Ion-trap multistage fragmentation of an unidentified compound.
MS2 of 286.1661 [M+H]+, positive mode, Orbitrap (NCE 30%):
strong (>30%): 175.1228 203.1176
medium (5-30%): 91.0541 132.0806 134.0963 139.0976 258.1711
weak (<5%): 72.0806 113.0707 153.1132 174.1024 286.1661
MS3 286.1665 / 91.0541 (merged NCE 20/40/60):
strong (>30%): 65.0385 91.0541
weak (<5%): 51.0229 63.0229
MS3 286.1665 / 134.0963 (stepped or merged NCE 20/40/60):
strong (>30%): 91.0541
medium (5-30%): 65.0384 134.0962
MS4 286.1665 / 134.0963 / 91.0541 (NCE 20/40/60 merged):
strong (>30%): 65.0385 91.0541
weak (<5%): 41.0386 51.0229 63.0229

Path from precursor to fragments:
C15H20N5O+, minus C8H13N5O gives C7H7+
C15H20N5O+, minus C6H8N4O gives C9H12N+, minus C2H5N gives C7H7+
Molecular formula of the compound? C15H19N5O
Canonical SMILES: Cn1ncnc1CN1CCN(Cc2ccccc2)C(=O)C1
